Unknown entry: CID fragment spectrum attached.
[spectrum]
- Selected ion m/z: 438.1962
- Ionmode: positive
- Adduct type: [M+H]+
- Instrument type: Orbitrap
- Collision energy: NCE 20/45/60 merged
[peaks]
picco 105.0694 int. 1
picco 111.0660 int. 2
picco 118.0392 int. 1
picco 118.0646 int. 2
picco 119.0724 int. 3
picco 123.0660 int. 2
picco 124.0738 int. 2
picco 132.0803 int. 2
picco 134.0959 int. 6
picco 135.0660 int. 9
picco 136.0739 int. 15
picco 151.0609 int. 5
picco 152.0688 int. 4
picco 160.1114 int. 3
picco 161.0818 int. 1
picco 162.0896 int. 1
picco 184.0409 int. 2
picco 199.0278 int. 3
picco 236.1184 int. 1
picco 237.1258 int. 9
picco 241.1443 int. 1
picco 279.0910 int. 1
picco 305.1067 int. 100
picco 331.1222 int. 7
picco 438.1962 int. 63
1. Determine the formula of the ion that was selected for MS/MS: C23H28N5O2S+
2. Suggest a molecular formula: C23H27N5O2S
3. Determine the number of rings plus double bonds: 13
4. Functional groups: sulfone; aniline nitrogen; benzene ring; piperazine; pyrimidine
5. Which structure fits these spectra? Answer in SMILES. Cc1cccc(N2CCN(c3ncc(S(=O)(=O)c4ccc(C)c(C)c4)c(N)n3)CC2)c1
